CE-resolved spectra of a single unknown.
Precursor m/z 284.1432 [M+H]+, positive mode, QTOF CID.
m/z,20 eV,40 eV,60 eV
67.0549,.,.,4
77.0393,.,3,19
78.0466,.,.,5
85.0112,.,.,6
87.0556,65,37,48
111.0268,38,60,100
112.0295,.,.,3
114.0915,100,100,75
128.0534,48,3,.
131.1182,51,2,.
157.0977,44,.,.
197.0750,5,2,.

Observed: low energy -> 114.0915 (C6H12NO+) base peak; high energy -> 111.0268 (C6H7S+) base peak.
Formula	C13H21N3O2S
Smiles	CC(C)C(=O)NCCNC(=O)NCCc1cccs1
